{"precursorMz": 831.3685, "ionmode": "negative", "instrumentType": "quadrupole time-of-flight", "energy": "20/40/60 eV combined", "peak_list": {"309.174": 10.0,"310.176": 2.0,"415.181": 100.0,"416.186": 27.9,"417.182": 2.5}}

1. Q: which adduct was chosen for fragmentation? [2M-H]-
2. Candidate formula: C21H28N4O3S
3. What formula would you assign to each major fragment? 415.181 C21H27N4O3S-
4. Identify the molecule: N-{2-phenyl-2H,4H,5H,6H-cyclopenta[c]pyrazol-3-yl}-1-(propane-1-sulfonyl)piperidine-4-carboxamide
5. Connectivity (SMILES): c1cccc(-n2nc3c(c2NC(=O)C2CCN(S(=O)(=O)CCC)CC2)CCC3)c1
